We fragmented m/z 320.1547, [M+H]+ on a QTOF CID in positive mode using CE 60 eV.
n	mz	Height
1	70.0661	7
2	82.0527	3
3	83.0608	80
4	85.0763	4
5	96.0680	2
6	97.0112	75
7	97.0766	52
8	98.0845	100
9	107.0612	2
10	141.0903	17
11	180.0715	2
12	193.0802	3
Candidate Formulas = C15H21N5OS (+2.3 ppm), C20H18FN3 (-3.3 ppm), C14H23ClFN3O2 (+3.6 ppm), C17H19F2N3O (-6.9 ppm); 32 CHNOPSFCl formulas within 10 ppm
Formula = C15H21N5OS
Smiles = CN1CCN(C(=O)NCc2ccsc2)CC1c1nccn1C
